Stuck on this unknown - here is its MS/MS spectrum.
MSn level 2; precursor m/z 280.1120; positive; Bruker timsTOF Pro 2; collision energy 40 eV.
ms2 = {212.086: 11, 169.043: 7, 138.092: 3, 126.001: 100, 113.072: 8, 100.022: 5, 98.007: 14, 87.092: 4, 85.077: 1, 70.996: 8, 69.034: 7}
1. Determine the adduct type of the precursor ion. [M+H]+
2. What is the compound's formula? C13H17N3O2S
3. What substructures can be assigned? amide, piperazine, thiazole
4. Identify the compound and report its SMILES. N1(C(=O)C2CC2)CCN(C(=O)c2scnc2C)CC1
